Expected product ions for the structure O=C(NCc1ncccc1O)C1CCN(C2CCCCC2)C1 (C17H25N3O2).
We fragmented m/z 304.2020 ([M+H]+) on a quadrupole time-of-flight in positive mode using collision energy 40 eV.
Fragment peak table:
strong (>30%): 108.045 [C6H6NO+] 125.072 [C6H9N2O+] 180.139 [C11H18NO+]
medium (5-30%): 98.061 [C5H8NO+] 137.072 [C7H9N2O+] 193.098 [C10H13N2O2+] 222.125 [C11H16N3O2+] 304.202 [C17H26N3O2+]
